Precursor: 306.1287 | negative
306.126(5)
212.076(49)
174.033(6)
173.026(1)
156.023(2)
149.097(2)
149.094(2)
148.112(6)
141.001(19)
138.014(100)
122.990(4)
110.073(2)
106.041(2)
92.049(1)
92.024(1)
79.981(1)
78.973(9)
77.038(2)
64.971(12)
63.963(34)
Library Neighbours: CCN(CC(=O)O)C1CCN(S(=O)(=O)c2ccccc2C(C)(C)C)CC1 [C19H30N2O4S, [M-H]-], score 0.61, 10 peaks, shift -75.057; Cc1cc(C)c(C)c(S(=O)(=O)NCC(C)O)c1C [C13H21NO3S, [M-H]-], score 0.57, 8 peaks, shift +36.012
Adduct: [M-H]-
Formula: C15H21N3O2S
Fragments: 212.076 C10H14NO2S-, 141.001 C6H5O2S-, 63.963 O2S-
Groups: sulfonamide, benzene ring, pyrazole
Smiles: Cn1cc(CNS(=O)(=O)c2ccccc2C(C)(C)C)cn1
Instrument: Bruker timsTOF Pro 2
Collision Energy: 40 eV
Ccs: 173.8
